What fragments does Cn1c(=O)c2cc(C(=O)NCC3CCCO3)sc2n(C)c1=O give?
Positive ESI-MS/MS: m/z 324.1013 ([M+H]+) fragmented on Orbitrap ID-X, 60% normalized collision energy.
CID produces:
# strong, above 30% of base peak
138.0004; 165.9954 [C7H4NO2S+]; 223.0169 [C9H7N2O3S+]
# medium, 5-30%
66.0337 [C4H4N+]; 110.0056; 184.0059
# weak, below 5%
159.0411; 197.0377 [C8H9N2O2S+]
